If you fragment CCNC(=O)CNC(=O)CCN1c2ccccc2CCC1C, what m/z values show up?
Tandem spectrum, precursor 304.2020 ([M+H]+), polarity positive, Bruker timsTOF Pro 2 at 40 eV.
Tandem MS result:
mz=160.113 int=1.00 C11H14N+
mz=118.066 int=0.24 C8H8N+
mz=132.081 int=0.08 C9H10N+
mz=145.089 int=0.06 C10H11N+
mz=130.066 int=0.06 C9H8N+
mz=131.073 int=0.05 C9H9N+
mz=91.054 int=0.02 C7H7+
